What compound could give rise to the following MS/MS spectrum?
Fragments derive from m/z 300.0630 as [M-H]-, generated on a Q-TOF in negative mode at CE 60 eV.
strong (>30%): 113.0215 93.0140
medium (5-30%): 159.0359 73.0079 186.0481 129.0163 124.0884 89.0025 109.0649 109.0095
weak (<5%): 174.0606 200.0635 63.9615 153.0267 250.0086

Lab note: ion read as [M-H]-, so M = 300.0630 + 1.0073 = 301.0703 Da.
46 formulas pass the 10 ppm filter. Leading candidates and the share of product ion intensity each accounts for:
C13H17FNO2PS +0.4 ppm, 100%
C10H7F4N7 +1.2 ppm, 96%
C12H13F2N3O2S +2.1 ppm, 100%
C13H14F2NO3P +7.8 ppm, 99%
Rather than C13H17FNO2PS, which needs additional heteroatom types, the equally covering C12H13F2N3O2S is selected (+2.1 ppm, RDBE 7).
Can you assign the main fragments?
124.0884 C6H10N3-, loss of C6H2F2O2S
113.0215 C6H3F2-, loss of C6H9N3O2S
93.0140 C6H2F-, loss of C6H10FN3O2S
73.0079 C6H-, loss of C6H11F2N3O2S
Annotation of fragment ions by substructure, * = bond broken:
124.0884 *Nc1c(C)c(C)nn1C
113.0215 *c1cccc(F)c1F
These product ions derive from Cc1nn(C)c(NS(=O)(=O)c2cccc(F)c2F)c1C, molecular formula C12H13F2N3O2S.
